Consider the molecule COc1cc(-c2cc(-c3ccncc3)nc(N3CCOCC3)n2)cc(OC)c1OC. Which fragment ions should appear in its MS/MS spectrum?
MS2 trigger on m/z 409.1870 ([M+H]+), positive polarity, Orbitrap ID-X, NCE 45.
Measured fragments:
LARGE (over 30%): [348.1582	379.1408	409.1878]
MEDIUM (5 to 30%): [318.1477	320.1633	347.1514	351.1459	363.1436	364.1525	365.1605	375.1457	393.1557	394.1648]
